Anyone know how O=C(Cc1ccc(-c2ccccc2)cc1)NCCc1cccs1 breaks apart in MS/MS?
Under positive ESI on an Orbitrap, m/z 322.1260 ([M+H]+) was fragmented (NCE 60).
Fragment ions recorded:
ABUNDANT (>30%)	111.026 [C6H7S+] 167.085 [C13H11+]
LESS ABUNDANT (5-30%)	67.054 95.049 152.016 [C7H6NOS+]
LOW ABUNDANCE (<5%)	65.038 124.021 [C6H6NS+] 165.069 [C13H9+]
